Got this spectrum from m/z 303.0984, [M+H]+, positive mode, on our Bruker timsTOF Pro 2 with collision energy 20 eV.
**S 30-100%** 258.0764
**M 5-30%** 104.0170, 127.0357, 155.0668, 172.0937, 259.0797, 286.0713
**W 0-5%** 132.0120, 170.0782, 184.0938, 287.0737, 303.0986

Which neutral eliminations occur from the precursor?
H3N (ammonia) to 286.0713; CH3NO (formamide (or NH3 + CO)) to 258.0764
Predicted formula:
C13H16F2N2O2S
Unsaturation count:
6
Suggested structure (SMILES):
CC(Cc1c(F)cccc1F)NC(=O)CSCC(N)=O
